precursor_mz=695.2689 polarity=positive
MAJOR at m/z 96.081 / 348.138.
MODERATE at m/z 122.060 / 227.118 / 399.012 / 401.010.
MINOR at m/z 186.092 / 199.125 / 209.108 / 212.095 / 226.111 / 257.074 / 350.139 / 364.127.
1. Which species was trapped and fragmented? [2M+H]+
2. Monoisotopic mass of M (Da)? 347.1304
3. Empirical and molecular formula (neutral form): C17H21N3O3S
4. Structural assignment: C1CC1NS(=O)(=O)c1cc(NC(=O)c2ccc(C)n2C)ccc1C
5. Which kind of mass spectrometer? Bruker timsTOF Pro 2
6. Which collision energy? stepped 20/40/60 eV
7. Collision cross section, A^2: 248.8
